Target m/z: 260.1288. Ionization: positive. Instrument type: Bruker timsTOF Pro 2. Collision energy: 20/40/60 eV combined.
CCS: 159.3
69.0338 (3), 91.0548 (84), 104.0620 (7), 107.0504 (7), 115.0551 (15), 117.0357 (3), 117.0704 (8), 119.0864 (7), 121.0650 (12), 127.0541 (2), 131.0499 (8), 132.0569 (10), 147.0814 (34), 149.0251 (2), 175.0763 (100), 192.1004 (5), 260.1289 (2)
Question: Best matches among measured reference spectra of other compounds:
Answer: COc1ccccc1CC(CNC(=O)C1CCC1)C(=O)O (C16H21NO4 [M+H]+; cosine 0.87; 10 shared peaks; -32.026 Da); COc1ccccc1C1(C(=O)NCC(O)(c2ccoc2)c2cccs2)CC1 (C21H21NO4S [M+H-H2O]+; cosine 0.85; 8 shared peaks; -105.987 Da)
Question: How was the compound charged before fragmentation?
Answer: [M+H-H2O]+
Question: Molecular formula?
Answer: C15H19NO4
Question: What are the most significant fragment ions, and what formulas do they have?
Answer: 175.0763 C11H11O2+, 147.0814 C10H11O+, 91.0548 C7H7+
Question: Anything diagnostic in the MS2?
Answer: 91.0548 = benzyl/tropylium
Question: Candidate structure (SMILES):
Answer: C1CC1C(=O)NCC(Cc1ccccc1OC)C(=O)O
